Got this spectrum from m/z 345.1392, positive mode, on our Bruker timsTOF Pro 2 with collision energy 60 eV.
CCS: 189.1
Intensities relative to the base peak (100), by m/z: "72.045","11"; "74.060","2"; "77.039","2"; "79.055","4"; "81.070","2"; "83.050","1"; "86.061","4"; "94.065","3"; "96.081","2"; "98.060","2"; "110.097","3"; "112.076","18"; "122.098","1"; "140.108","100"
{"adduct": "[M+H]+", "neutral_mass": "344.1307", "precursor_ion": "C17H21N4O2S+", "fragments": "140.108 C8H14NO+; 112.076 C6H10NO+; 72.045 C3H6NO+", "diagnostic_ions": "77.039 = phenyl", "formula": "C17H20N4O2S", "rdbe": "10", "smiles": "O=C(Nc1ccccc1)c1nnc(CN2CCOCC23CCC3)s1"}
